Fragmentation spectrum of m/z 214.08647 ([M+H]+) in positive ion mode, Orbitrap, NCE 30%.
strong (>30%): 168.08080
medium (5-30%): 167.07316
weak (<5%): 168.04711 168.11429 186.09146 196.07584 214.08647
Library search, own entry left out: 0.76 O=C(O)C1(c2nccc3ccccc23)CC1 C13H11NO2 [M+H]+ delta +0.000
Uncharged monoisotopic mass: 213.0790
Anyone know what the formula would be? C13H11NO2
Interpreted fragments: 168.08080 C12H10N+; 167.07316 C12H9N+
Enter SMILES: O=C(O)c1nc2ccccc2cc1C1CC1
